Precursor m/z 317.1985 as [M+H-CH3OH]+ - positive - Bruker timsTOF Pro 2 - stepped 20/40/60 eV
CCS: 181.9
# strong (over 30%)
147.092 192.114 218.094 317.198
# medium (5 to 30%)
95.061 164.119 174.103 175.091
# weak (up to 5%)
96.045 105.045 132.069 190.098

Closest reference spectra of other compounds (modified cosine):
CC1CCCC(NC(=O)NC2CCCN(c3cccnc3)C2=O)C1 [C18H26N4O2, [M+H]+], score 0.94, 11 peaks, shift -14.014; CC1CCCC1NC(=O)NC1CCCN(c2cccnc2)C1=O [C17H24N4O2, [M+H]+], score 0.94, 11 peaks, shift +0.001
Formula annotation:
C18H28N4O3
Enter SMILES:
COC1CC(CO)N(CCC(=O)N2CCN(c3ccccn3)CC2)C1
